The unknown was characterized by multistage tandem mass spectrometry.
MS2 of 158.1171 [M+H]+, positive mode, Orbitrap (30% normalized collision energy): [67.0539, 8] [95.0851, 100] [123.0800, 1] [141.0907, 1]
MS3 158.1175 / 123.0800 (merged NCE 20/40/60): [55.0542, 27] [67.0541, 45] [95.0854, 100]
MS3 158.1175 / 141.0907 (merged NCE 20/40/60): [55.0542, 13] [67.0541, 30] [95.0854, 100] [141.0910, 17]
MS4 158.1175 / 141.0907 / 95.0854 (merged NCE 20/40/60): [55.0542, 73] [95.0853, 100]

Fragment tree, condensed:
C8H16NO2+, minus H5NO gives C8H11O+
C8H16NO2+, minus H3N gives C8H13O2+, minus CH2O2 gives C7H11+
formula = C8H15NO2
class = Amino acids, peptides, and analogues
name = tranexamic acid
smiles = C1(C(=O)O)CCC(CN)CC1
